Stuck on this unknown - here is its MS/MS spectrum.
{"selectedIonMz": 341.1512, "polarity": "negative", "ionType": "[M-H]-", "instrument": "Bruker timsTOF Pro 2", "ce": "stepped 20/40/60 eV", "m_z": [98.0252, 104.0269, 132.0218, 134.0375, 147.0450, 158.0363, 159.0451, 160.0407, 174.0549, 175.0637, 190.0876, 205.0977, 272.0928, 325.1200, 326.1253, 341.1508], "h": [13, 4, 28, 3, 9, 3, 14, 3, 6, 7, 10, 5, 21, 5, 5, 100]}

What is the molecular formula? C19H22N2O4
Common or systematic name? 1-cyclopropyl-N-[1-(7-methoxy-1-benzofuran-2-yl)ethyl]-5-oxopyrrolidine-3-carboxamide
Report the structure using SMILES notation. COc1cccc2cc(C(C)NC(=O)C3CC(=O)N(C4CC4)C3)oc12
